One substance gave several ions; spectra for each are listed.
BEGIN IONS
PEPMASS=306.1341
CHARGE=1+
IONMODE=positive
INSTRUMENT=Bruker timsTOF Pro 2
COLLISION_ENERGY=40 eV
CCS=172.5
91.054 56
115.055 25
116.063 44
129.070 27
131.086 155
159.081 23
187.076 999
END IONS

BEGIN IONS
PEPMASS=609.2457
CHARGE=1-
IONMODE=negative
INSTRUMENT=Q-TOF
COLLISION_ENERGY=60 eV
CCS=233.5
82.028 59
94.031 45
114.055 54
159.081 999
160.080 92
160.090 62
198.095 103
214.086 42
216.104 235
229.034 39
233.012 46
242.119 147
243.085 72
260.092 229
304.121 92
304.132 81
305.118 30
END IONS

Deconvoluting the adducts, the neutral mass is 305.1268 from 306.1341 as [M+H]+, 305.1265 from 609.2457 as [2M-H]-.
Molecular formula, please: C16H19NO5
Give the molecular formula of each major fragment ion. from the [M+H]+ precursor, 187.076 C12H11O2+, 131.086 C10H11+, 116.063 C9H8+
Record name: (2S,3R)-3-hydroxy-2-[(3,4,7-trimethyl-1-benzofuran-2-yl)formamido]butanoic acid
Structure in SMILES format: Cc1ccc(C)c2c(C)c(C(=O)NC(C(=O)O)C(C)O)oc12
